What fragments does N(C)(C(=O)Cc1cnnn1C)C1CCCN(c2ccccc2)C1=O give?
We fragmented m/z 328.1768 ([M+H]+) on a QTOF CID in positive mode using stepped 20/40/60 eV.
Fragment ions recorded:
84.0811 = 12; 96.0450 = 14; 104.0500 = 3; 124.0511 = 48; 125.0718 = 3; 127.0870 = 2;
144.0811 = 3; 146.0968 = 50; 187.1235 = 5; 205.1341 = 47; 300.1716 = 100; 328.1776 = 17
